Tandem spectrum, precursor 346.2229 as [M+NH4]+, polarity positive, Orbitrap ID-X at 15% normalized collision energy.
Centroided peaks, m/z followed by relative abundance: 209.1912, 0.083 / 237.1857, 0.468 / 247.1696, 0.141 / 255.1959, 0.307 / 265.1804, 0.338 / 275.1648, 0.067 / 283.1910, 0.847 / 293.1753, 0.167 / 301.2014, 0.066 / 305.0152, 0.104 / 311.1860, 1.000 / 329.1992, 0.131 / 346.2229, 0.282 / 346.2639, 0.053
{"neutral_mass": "328.1886", "precursor_ion": "C17H32NO6+", "fragments": "311.1860 C17H27O5+, 283.1910 C16H27O4+, 237.1857 C15H25O2+", "formula": "C17H28O6", "rdbe": "4", "class": "Carboxylic acids and derivatives / Tricarboxylic acids and derivatives", "groups": "carboxylic acid; lactone; long alkyl chain", "name": "Spiculisporic acid", "smiles": "C(CCCCCCC)CCC(C(=O)O)C1(C(=O)O)CCC(=O)O1"}
